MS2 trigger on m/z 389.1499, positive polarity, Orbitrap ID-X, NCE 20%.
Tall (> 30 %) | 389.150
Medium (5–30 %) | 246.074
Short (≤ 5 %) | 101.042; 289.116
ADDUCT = [M+H]+
FORMULA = C18H23F3N2O2S
SMILES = O=C(c1ccc(OC(F)(F)F)cc1)N1CCCN(C2CCSCC2)CC1
